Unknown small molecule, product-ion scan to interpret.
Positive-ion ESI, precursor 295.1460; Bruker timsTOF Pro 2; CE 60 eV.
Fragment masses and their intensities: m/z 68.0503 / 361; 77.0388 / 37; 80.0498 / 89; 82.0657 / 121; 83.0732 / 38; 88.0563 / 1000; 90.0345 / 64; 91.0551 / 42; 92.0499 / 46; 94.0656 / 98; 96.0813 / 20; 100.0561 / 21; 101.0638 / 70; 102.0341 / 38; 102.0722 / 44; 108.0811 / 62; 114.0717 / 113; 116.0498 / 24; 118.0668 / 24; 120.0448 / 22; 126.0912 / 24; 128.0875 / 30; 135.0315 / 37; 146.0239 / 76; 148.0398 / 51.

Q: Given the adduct [M+H]+, what is the neutral mass? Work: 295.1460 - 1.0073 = 294.1387 Da.
Considering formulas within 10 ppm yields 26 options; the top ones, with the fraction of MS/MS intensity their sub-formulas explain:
C15H19FN2O3 +2.6 ppm, 83%
C10H20ClFN6O +5.5 ppm, 74%
C13H16F2N6 -5.9 ppm, 75%
C9H20FN6O2P +6.1 ppm, 78%
C8H16F2N8O2 +7.8 ppm, 72%
The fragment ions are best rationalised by C15H19FN2O3 (delta +2.6 ppm, RDBE 7).
Diagnostic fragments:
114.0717 C6H9FN+, loss of C9H11NO3
94.0656 C6H8N+, loss of C9H12FNO3
88.0563 C4H7FN+, loss of C11H13NO3
82.0657 C5H8N+, loss of C10H12FNO3
68.0503 C4H6N+, loss of C11H14FNO3
All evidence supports C15H19FN2O3 with the connectivity COc1cc(C#N)ccc1OCCN1CC(F)CC1CO.
